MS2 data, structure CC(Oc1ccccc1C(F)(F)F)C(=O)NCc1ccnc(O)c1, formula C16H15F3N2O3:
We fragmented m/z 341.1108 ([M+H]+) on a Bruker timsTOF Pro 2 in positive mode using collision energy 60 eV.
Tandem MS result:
78.0339 9 C5H4N+
80.0495 100 C5H6N+
95.0299 5
96.0443 8 C5H6NO+
104.0494 4
105.0449 40 C6H5N2+
106.0655 7
108.0448 27 C6H6NO+
116.0496 5 C8H6N+
122.0600 17
123.0558 85 C6H7N2O+
134.0606 11
143.0305 5 C7H5F2O+
146.0602 5 C9H8NO+
150.0549 5 C8H8NO2+
151.0867 5 C8H11N2O+
Collision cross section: 172.7
